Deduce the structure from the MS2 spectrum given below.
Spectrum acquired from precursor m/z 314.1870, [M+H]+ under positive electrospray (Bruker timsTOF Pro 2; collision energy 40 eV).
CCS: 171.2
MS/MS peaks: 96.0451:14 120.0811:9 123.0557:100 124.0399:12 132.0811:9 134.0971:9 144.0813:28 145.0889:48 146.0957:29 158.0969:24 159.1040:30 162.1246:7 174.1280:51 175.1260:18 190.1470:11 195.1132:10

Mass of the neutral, [M+H]+ basis: 314.1870 - 1.0073 = 313.1797 Da
25 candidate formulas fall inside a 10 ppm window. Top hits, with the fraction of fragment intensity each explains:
C15H24FN3O3 -1.4 ppm, 76%
C18H23N3O2 +2.2 ppm, 88%
C11H20FN9O +7.1 ppm, 81%
C15H27N3O2S -8.5 ppm, 80%
Best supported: C18H23N3O2, mass error +2.2 ppm, RDBE 9.
Fragment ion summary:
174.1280 C12H16N+, loss of C6H8N2O2
159.1040 C11H13N+, loss of C7H11N2O2
158.0969 C11H12N+, loss of C7H12N2O2
146.0957 C10H12N+, loss of C8H12N2O2
145.0889 C10H11N+, loss of C8H13N2O2
144.0813 C10H10N+, loss of C8H14N2O2
124.0399 C6H6NO2+, loss of C12H18N2
123.0557 C6H7N2O+, loss of C12H17NO
96.0451 C5H6NO+, loss of C13H18N2O
Pieces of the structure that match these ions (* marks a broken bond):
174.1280 *Cc1ccccc1N(C)CC(*)CC
159.1040 *c1ccccc1N(C)CC(*)CC
158.0969 *c1ccccc1N(C)CC(*)CC
124.0399 *C(=O)Cc1cc(C)on1
Confirmed: CCC1CN(C)c2ccccc2CN1C(=O)Cc1cc(C)on1 (C18H23N3O2).
